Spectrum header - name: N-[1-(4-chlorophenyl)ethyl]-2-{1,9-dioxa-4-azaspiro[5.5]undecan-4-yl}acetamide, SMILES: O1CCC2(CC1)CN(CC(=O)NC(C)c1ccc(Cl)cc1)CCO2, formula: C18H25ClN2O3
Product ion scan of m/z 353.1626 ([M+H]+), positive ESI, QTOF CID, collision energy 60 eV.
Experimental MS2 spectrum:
(77.0392,19) C6H5+
(97.0653,9) C6H9O+
(102.0470,4) C8H6+
(103.0550,100) C8H7+
(110.0607,3) C6H8NO+
(125.0844,8) C7H11NO+
(139.0316,72) C8H8Cl+
(170.1189,7) C9H16NO2+
